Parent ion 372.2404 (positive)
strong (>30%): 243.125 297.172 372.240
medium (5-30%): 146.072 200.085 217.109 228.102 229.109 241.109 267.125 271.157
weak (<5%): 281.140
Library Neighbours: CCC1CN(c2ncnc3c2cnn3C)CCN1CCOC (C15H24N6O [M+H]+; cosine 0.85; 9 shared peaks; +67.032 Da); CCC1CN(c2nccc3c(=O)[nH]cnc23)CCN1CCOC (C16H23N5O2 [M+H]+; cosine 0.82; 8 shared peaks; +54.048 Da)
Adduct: [M+H]+
Candidate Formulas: C11H31FN9O2P (+2.4 ppm), C20H29N5O2 (+2.7 ppm), C12H33N7O4S (+4.4 ppm), C16H35ClFN3O3 (-5.3 ppm), C14H34ClN5O4 (+8.6 ppm); 30 CHNOPSFCl formulas within 10 ppm
Formula: C20H29N5O2
Smiles: CCc1cc(=O)[nH]c(-c2ccc(N3CCN(CCOC)C(CC)C3)nc2)n1
Instrument: Bruker timsTOF Pro 2
Collision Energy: 20/40/60 eV combined
Ccs: 198.3
